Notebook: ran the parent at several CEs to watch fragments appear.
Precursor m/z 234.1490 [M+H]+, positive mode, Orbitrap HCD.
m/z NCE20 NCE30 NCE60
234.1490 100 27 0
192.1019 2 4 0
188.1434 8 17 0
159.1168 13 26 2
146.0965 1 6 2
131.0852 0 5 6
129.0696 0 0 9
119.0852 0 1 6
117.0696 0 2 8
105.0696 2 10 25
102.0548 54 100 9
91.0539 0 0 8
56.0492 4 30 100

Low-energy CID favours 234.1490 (C14H20NO2+), whereas high-energy CID favours 56.0492 (C3H6N+).
Q: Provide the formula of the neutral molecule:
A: C14H19NO2
Q: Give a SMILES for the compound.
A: Cc1ccccc1C1CC(C)N(CC(=O)O)C1
